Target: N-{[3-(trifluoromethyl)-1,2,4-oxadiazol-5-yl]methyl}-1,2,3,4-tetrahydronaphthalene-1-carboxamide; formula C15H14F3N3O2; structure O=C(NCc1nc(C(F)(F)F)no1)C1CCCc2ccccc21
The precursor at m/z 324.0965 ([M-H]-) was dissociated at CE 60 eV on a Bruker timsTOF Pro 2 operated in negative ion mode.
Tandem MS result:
strong (>30%): 98.0128
medium (5-30%): 146.0167 [C4H2F2N3O-] 71.0262 [C2H3N2O-]
weak (<5%): 150.0033 [C4HF3N2O-] 126.0094 [C4HFN3O-] 96.0196 [C3H2N3O-]
CCS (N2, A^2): 172.8
